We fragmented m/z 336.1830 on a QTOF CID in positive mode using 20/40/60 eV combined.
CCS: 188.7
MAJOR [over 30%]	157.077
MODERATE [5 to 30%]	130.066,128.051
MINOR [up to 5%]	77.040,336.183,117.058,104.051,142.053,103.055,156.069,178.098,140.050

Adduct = [M+H]+
Formula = C19H21N5O
Smiles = c1ccc(-n2cc(CNc3cccnc3N3CCOCC3)cn2)cc1
